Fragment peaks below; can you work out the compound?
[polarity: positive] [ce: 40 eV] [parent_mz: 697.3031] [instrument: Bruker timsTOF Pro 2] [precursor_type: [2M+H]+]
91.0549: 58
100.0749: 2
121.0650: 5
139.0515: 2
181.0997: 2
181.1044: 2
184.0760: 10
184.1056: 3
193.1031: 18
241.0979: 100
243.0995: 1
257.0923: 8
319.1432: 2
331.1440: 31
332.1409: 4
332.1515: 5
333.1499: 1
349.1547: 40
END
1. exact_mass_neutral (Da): 348.1474
2. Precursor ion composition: C42H41N4O6+
3. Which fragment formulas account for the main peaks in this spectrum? 349.1547 C21H21N2O3+, 331.1440 C21H19N2O2+, 257.0923 C14H13N2O3+, 241.0979 C14H13N2O2+, 193.1031 C15H13+, 121.0650 C8H9O+, 91.0549 C7H7+
4. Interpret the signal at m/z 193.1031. C15H13+
5. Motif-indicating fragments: 91.0549 = benzyl/tropylium
6. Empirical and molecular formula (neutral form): C21H20N2O3
7. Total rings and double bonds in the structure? 13
8. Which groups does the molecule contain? amide, benzene ring, pyridine
9. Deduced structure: O=C(NCc1cccc(COCc2ccccc2)c1)c1cc[nH]c(=O)c1
